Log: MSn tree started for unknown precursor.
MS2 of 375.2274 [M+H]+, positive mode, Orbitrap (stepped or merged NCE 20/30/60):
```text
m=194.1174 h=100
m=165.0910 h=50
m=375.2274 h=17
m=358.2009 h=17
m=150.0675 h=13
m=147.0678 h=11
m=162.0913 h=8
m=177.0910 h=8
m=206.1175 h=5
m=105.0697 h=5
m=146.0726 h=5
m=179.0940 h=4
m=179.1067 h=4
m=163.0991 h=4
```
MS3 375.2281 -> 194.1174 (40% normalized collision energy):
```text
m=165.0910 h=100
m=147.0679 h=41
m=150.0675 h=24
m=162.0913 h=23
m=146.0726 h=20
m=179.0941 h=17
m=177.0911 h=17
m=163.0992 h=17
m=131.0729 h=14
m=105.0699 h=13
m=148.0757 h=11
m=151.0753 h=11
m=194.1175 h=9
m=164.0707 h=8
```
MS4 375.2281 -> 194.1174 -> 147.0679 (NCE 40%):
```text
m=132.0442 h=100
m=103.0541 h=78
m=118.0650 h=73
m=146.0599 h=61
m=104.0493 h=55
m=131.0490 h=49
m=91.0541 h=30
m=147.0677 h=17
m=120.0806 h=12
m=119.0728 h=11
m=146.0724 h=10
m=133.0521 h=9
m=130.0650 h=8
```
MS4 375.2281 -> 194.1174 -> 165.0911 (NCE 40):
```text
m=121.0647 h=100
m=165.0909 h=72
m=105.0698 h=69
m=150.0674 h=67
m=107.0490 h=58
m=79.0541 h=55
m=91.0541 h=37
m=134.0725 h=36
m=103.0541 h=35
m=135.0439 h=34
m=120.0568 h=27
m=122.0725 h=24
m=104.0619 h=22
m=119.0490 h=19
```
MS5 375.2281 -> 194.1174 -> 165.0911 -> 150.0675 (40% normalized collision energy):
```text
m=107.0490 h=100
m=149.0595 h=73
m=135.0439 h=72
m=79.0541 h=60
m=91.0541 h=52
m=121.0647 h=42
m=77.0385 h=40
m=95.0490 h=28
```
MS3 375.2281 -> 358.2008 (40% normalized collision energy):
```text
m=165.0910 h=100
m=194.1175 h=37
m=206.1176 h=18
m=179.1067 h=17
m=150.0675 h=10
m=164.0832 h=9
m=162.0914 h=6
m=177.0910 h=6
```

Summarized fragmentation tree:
C21H31N2O4+ -(C10H15NO2)-> C11H16NO2+ -(C2H7O)-> C9H9NO+
C21H31N2O4+ -(C10H15NO2)-> C11H16NO2+ -(CH3N)-> C10H13O2+ -(CH3)-> C9H10O2+
C21H31N2O4+ -(H3N)-> C21H28NO4+
Formula	C21H30N2O4
Smiles	COc1cc(CCN)c(Cc2cc(OC)c(OC)cc2CCN)cc1OC
